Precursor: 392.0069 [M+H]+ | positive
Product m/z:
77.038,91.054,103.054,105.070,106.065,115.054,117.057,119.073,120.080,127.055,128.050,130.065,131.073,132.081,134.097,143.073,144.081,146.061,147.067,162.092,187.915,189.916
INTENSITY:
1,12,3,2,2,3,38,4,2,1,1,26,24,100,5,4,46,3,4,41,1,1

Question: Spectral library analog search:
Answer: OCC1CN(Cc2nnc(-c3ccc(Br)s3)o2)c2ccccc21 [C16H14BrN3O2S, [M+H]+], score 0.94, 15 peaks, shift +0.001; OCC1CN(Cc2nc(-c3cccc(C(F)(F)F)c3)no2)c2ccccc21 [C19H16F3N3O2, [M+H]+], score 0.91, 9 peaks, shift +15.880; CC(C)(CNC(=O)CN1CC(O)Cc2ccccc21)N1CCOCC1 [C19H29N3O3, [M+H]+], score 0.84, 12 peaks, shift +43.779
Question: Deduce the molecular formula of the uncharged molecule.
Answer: C16H14BrN3O2S
Question: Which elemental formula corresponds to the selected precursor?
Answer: C16H15BrN3O2S+
Question: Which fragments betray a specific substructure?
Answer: 91.054 = benzyl/tropylium
Question: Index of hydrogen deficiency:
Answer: 11
Question: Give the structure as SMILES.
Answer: OCC1CN(Cc2nc(-c3cc(Br)cs3)no2)c2ccccc21
Question: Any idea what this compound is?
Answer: (1-{[3-(4-bromothiophen-2-yl)-1,2,4-oxadiazol-5-yl]methyl}-2,3-dihydro-1H-indol-3-yl)methanol
Question: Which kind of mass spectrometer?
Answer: Bruker timsTOF Pro 2
Question: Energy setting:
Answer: 60 eV
Question: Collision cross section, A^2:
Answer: 184.7
